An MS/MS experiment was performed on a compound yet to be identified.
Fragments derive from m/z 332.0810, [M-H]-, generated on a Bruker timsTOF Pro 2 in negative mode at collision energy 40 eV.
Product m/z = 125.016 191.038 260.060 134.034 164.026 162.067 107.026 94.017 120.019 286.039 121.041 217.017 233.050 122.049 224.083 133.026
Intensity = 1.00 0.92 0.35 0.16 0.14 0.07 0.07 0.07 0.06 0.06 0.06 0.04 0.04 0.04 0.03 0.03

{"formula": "C16H16ClN3O3", "smiles": "O=C(NC1(C(=O)O)CCC1)c1cnn(Cc2ccccc2Cl)c1"}
